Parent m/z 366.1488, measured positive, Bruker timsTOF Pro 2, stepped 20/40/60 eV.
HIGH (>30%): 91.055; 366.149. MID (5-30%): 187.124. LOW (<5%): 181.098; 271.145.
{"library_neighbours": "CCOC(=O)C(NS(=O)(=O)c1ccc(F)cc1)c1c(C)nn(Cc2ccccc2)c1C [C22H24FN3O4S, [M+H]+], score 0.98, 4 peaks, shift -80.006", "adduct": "[M+H]+", "neutral_mass": "365.1409", "candidate_formulas": "C17H23N3O4S (+1.6 ppm), C22H20FNO3 (-3.3 ppm), C9H19F4N7O4 (-5.3 ppm); 82 CHNOPSFCl formulas within 10 ppm", "formula": "C17H23N3O4S", "fragments": "187.124 C12H15N2+; 181.098 C9H13N2O2+; 91.055 C7H7+", "groups": "ester, sulfonamide, benzene ring, pyrazole", "smiles": "CCOC(=O)C(NS(C)(=O)=O)c1c(C)nn(Cc2ccccc2)c1C"}
